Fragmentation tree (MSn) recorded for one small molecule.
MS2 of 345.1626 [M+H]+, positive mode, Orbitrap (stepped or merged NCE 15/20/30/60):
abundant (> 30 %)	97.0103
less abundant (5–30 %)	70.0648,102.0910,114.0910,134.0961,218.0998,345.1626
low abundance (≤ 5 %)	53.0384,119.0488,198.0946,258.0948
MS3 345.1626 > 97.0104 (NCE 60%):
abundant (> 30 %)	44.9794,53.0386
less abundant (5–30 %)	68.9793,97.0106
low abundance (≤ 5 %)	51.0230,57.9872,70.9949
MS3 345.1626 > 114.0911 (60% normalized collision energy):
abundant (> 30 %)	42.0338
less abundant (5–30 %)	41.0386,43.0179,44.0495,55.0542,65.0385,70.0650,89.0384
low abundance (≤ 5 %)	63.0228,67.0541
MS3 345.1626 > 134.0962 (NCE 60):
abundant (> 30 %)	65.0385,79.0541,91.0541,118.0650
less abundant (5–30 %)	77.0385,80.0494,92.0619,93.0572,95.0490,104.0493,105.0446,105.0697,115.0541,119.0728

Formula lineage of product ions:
C19H25N2O2S+ -(C14H20N2O2)-> C5H5S+
C19H25N2O2S+ -(C13H13NOS)-> C6H12NO+
Formula: C19H24N2O2S
Smiles: Cc1ccc(NC(=O)N(Cc2cccs2)C2CCOCC2)cc1C
